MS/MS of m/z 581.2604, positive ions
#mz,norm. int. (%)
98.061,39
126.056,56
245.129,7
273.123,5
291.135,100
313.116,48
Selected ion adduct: [2M+H]+. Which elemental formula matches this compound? C15H18N2O4. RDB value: 8. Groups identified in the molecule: carboxylic acid; amide; lactam; benzene ring. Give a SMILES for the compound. O=C(CN1CCCC1=O)NC(Cc1ccccc1)C(=O)O. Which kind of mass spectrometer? Bruker timsTOF Pro 2. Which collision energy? stepped 20/40/60 eV. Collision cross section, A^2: 225.8.
